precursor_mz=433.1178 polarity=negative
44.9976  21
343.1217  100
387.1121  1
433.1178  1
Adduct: [M+HCOO]-
Candidate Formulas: C19H13FN8O (-0.1 ppm), C12H21N8O3PS (+0.3 ppm), C20H21ClN2O4 (+1.6 ppm); 75 CHNOPSFCl formulas within 5 ppm
Formula: C20H21ClN2O4
Precursor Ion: C21H22ClN2O6-
Fragments: 343.1217 C19H20ClN2O2-, 44.9976 CHO2-
Smiles: CCOc1ccc(CC(=O)NCC2CN(c3ccc(Cl)cc3)C(=O)O2)cc1
Instrument: Orbitrap ID-X
Collision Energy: NCE 15%
